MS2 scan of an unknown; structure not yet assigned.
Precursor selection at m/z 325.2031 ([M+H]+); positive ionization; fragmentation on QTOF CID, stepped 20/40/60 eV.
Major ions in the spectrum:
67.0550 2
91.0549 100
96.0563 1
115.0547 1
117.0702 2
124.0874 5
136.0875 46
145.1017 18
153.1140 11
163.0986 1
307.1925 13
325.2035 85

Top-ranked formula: C19H24N4O
Predicted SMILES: O=C(NCCc1nncn1C1CC1)C1(Cc2ccccc2)CCC1
